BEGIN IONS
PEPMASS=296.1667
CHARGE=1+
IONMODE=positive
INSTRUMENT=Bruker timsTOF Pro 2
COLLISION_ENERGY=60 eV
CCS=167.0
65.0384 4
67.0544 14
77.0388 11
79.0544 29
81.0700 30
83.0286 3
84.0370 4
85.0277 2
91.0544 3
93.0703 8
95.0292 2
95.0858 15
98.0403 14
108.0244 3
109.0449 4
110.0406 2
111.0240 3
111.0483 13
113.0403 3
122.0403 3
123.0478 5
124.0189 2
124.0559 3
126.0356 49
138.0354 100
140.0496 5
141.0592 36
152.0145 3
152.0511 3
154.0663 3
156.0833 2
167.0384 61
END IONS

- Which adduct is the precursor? [M+H]+
- Formula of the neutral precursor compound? C16H22FNO3
- Which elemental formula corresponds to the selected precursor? C16H23FNO3+
- Write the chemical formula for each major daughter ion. 167.0384 C8H6FNO2+; 141.0592 C7H8FNO+; 138.0354 C7H5FNO+; 111.0483 C6H6FN+; 95.0858 C7H11+; 81.0700 C6H9+; 79.0544 C6H7+; 67.0544 C5H7+
- Suggested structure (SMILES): COc1cc(F)ccc1N(C)C(=O)CCC1CCC(C)O1
